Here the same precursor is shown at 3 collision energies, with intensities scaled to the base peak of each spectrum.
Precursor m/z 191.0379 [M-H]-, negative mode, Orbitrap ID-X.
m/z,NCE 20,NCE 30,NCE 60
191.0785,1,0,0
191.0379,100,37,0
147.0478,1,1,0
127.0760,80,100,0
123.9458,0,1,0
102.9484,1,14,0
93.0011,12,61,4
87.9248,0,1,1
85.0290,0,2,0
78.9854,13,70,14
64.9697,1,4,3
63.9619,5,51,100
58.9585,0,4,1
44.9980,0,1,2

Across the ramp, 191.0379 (C7H11O4S-) is the base peak at the low end and 63.9619 (O2S-) at the high end.
Question: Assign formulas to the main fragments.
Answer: 127.0760 C7H11O2-, 93.0011 C2H5O2S-, 78.9854 CH3O2S-, 63.9619 O2S-
Question: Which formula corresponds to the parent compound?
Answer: C7H12O4S
Question: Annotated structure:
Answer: CC1CC(C(=O)O)CCS1(=O)=O
